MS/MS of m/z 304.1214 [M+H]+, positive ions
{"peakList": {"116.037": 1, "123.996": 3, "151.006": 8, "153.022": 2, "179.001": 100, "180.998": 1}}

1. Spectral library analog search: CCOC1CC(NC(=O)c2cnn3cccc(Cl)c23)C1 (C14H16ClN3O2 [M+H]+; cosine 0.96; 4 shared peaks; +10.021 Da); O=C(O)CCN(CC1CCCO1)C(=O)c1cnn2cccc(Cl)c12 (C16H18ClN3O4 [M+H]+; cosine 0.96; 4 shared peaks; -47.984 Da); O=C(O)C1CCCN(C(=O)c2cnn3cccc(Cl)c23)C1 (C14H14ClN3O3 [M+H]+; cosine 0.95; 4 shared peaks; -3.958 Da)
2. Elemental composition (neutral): C16H18ClN3O
3. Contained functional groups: amide, pyridine, pyrazole, aryl chloride
4. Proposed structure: O=C(NCC1CC1C1CCC1)c1cnn2cccc(Cl)c12
5. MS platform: Bruker timsTOF Pro 2
6. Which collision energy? 40 eV
7. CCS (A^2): 250.6
